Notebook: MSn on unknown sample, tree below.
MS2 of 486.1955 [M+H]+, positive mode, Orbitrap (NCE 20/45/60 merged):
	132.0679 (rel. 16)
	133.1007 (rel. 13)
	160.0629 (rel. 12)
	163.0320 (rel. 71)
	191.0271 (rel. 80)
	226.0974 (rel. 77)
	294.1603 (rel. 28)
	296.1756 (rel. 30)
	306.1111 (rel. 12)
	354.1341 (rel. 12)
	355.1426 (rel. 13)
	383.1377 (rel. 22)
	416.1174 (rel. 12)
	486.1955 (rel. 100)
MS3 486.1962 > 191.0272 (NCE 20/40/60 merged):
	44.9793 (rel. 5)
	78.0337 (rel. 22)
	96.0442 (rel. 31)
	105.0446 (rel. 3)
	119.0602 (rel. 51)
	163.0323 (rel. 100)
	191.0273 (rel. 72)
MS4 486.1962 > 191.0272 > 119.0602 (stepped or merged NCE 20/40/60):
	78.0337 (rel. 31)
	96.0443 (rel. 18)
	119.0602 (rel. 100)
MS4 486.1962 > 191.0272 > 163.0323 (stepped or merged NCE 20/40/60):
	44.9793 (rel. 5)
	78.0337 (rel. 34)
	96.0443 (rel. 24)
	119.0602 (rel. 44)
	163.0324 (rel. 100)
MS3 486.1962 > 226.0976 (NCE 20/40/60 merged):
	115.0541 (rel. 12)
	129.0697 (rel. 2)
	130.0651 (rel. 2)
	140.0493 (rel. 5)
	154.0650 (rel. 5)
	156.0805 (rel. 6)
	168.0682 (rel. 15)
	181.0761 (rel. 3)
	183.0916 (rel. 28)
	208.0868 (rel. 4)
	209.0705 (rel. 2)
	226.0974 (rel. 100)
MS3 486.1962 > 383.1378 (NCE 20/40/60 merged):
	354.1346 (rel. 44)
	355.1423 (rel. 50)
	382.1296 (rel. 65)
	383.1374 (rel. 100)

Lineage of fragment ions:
C27H28N5O2S+ -(C18H21N3O)-> C9H7N2OS+ -(C2OS)-> C7H7N2+
C27H28N5O2S+ -(C18H21N3O)-> C9H7N2OS+ -(CO)-> C8H7N2S+
C27H28N5O2S+ -(C14H16N2OS)-> C13H12N3O+
formula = C27H27N5O2S
smiles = CC(C)CCn1c(SCc2cc(=O)n3ccccc3n2)nc2c(-c3ccccc3)cn(C)c2c1=O
